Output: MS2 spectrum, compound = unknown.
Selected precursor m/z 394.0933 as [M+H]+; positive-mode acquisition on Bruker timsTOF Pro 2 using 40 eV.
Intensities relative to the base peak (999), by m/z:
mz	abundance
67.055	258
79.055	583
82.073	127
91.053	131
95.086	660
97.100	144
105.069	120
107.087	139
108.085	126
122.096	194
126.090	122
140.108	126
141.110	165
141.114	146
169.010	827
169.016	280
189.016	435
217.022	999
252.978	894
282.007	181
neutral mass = 393.0858
formula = C16H18F3NO5S
rdbe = 7
smiles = O=C(O)c1ccc(S(=O)(=O)N2CCC3(CCOCC3)C2)cc1C(F)(F)F
name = 4-{8-oxa-2-azaspiro[4.5]decane-2-sulfonyl}-2-(trifluoromethyl)benzoic acid
